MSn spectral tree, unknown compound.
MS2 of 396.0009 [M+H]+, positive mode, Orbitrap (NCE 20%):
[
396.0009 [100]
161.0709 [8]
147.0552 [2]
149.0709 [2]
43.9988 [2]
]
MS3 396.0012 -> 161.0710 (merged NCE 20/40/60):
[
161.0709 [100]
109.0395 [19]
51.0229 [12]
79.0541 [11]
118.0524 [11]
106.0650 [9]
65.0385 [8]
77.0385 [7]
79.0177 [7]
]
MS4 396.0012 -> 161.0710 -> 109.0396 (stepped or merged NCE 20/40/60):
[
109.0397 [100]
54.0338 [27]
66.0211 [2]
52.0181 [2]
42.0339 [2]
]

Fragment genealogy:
C15H15BrN3O3S+ -(C6H6BrNO2S)-> C9H9N2O+ -(C4H4)-> C5H5N2O+
1. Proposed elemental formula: C15H14BrN3O3S
2. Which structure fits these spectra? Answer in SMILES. Cn1nccc1-c1ccc(CNS(=O)(=O)c2ccccc2Br)o1
